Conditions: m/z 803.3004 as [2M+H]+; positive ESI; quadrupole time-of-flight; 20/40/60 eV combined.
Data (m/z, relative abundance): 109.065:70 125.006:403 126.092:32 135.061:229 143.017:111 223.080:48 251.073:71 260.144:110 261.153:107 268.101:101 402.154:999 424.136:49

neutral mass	401.1461
precursor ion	C44H49F2N2O6S2+
fragments	268.101 C13H18NO3S+; 260.144 C16H19FNO+; 126.092 C7H12NO+; 109.065 C7H9O+
formula	C22H24FNO3S
rdbe	11
groups	amide; sulfone; benzene ring; aryl fluoride
smiles	O=C(NC1CC1c1cccc(F)c1)C1(S(=O)(=O)c2ccccc2)CCCCC1
